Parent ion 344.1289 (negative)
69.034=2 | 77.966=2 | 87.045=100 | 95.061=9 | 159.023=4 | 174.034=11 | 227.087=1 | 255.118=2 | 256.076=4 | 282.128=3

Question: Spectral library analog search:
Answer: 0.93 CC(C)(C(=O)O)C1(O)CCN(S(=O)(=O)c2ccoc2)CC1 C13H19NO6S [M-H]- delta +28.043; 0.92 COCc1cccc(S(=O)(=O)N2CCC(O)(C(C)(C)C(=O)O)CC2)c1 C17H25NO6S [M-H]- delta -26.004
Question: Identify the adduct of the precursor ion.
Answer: [M-H]-
Question: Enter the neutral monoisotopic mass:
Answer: 345.1358
Question: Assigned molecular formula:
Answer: C14H23N3O5S
Question: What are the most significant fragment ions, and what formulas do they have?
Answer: 256.076 C10H14N3O3S-, 174.034 C5H8N3O2S-, 159.023 C5H7N2O2S-, 95.061 C5H7N2-, 87.045 C4H7O2-
Question: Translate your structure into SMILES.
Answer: CCn1cc(S(=O)(=O)N2CCC(O)(C(C)(C)C(=O)O)CC2)cn1
Question: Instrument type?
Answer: Bruker timsTOF Pro 2
Question: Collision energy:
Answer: 40 eV
Question: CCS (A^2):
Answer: 180.6
